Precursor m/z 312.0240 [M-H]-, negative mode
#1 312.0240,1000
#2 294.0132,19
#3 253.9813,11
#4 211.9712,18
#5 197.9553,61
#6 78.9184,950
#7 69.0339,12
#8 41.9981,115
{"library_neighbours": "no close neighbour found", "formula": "C13H16BrNO3", "rdbe": "6", "groups": "amide; alcohol; benzene ring; aryl bromide", "smiles": "c1ccc(Br)cc1C(=O)NCC1(O)CCOCC1", "instrument": "Orbitrap ID-X, MSn scans merged into one pseudo-MS2", "collision_energy": "NCE 20/40/45/60 merged"}
